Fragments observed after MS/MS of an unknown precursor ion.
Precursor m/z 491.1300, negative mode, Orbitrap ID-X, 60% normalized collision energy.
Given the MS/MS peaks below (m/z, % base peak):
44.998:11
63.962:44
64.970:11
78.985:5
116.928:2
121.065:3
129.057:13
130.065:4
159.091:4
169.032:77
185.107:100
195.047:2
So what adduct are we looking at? [M+HCOO]-. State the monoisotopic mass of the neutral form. 446.1334. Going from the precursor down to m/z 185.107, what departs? C11H14O6S2. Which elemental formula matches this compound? C22H26N2O4S2. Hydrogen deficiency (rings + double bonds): 11. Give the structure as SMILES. CCc1ccc(S(=O)(=O)C2CS(=O)(=O)CC2NCCc2c[nH]c3ccccc23)cc1.
